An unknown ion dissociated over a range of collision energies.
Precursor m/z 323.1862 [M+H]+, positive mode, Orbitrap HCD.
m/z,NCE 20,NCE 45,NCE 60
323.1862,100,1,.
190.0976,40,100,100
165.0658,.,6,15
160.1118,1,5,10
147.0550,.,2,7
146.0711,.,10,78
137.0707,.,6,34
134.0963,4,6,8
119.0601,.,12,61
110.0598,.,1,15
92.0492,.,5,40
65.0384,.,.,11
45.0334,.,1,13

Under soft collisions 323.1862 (C19H23N4O+) leads; under hard collisions 190.0976 (C10H12N3O+) leads.
Q: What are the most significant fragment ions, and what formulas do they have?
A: 190.0976 C10H12N3O+, 146.0711 C8H8N3+, 119.0601 C7H7N2+, 110.0598 C6H8NO+, 65.0384 C5H5+
Q: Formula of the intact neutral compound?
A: C19H22N4O
Q: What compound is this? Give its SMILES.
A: C1CC1c1cc(C(=O)NCCN2CCc3ccccc3C2)ncn1
